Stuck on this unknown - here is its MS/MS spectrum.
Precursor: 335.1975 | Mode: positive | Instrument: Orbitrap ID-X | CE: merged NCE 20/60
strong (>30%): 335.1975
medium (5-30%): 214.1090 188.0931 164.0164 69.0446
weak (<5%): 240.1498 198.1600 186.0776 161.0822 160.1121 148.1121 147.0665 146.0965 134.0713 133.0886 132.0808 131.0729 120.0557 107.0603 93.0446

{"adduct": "[M+H]+", "formula": "C19H22N6", "smiles": "Cc1ccc(C)c(N2CCN(c3cc(-n4ccnc4)ncn3)CC2)c1"}
